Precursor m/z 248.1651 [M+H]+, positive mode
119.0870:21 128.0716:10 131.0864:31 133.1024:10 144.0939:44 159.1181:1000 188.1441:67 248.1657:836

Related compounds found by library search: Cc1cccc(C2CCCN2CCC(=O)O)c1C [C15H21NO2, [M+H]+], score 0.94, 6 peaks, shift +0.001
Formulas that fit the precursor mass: C8H21N7S (-0.4 ppm), C12H22FNO3 (-2.2 ppm), C15H21NO2 (+2.4 ppm), C10H22ClN5 (+5.9 ppm), C8H18FN7O (+8.6 ppm)
What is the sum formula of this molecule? C15H21NO2
Peak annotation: 188.1441 C13H18N+; 159.1181 C12H15+; 144.0939 C11H12+; 131.0864 C10H11+
Exam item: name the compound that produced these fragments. 3-[2-(3,4-dimethylphenyl)pyrrolidin-1-yl]propanoic acid
Deduced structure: Cc1ccc(C2CCCN2CCC(=O)O)cc1C
MS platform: Bruker timsTOF Pro 2
Energy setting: 20 eV
Collision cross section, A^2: 158.2
